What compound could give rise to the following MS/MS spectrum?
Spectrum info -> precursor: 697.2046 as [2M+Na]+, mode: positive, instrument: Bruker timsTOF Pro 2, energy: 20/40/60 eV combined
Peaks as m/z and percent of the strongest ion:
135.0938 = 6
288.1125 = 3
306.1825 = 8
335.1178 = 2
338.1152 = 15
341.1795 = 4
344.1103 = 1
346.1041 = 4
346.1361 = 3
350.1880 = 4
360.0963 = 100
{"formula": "C13H18F3N3O2S", "groups": "urea; thiazole; trifluoromethyl", "smiles": "C1(NC(=O)NCc2nc(C(F)(F)F)cs2)CCOC(C)(C)C1"}
